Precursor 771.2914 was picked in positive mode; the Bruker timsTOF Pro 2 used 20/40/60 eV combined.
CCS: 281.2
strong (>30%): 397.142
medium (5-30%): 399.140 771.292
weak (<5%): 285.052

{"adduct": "[2M+Na]+", "formula": "C19H23ClN4O2"}
